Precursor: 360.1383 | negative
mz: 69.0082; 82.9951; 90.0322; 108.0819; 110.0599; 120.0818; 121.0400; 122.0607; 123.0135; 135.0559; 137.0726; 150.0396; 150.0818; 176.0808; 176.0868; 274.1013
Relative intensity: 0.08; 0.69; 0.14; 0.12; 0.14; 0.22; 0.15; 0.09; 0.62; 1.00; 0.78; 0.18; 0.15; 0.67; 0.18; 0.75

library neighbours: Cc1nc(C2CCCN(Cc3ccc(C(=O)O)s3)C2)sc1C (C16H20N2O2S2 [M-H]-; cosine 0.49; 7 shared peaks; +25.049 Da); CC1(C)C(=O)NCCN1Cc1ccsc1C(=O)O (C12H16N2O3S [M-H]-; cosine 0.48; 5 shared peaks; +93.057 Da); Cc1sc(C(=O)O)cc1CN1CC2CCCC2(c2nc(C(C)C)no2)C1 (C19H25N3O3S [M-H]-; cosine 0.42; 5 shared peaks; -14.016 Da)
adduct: [M-H]-
formula: C18H23N3O3S
precursor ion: C18H22N3O3S-
fragments: 274.1013 C14H16N3OS-; 150.0396 C8H8NS-; 137.0726 C7H9N2O-; 135.0559 C7H7N2O-; 121.0400 C6H5N2O-; 120.0818 C8H10N-; 108.0819 C7H10N-; 82.9951 C4H3S-
rdbe: 9
smiles: n1oc(C23CCCC2CN(Cc2ccsc2C(=O)O)C3)nc1C(C)C
instrument: Bruker timsTOF Pro 2
collision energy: 60 eV
ccs: 216.7
